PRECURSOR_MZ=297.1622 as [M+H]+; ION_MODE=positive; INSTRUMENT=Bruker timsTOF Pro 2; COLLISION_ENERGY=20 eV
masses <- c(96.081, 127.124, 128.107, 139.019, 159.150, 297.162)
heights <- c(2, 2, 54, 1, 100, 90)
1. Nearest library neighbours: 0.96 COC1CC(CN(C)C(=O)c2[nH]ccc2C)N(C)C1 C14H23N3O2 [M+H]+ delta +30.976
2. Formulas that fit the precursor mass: C13H18F2N6 (-4.0 ppm), C15H21FN2O3 (+4.4 ppm), C8H24N8S2 (-5.4 ppm); 25 CHNOPSFCl formulas within 10 ppm
3. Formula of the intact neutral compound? C15H21FN2O3
4. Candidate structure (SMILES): COC1CC(CN(C)C(=O)c2ccc(F)cc2O)N(C)C1
